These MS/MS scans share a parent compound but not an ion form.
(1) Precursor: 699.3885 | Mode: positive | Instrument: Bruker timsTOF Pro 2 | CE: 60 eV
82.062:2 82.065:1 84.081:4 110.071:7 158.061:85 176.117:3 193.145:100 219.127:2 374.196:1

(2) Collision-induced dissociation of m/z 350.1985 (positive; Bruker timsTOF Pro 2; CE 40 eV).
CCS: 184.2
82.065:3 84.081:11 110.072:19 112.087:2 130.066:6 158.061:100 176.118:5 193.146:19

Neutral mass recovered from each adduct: 349.1906 from 699.3885 as [2M+H]+; 349.1912 from 350.1985 as [M+H]+.
- What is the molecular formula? C20H23N5O
- Can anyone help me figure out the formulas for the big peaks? from the [2M+H]+ precursor, 193.145 C10H17N4+; 158.061 C10H8NO+; 110.071 C5H8N3+; 84.081 C5H10N+
- Propose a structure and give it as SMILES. Cc1ccc(NC2CCN(C(=O)c3c(C)[nH]c4ccccc34)CC2)nn1
- Record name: 6-methyl-N-[1-(2-methyl-1H-indole-3-carbonyl)piperidin-4-yl]pyridazin-3-amine
